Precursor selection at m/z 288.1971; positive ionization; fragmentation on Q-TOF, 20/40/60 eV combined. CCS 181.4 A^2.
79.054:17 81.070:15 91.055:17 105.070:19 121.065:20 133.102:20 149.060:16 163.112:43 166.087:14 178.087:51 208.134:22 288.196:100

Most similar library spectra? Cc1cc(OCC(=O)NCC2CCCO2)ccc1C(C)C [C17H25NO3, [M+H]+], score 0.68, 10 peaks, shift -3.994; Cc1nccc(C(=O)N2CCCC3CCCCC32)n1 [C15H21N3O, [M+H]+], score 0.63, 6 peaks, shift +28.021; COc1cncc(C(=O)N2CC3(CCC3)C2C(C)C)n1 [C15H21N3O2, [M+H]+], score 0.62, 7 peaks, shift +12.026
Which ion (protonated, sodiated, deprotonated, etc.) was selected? [M+H-H2O]+
Which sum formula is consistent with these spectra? C18H27NO3
Which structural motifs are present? amide; alcohol; benzene ring
Annotated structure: Cc1ccc(C(C)C)cc1OCC(=O)NCCC1(CO)CC1
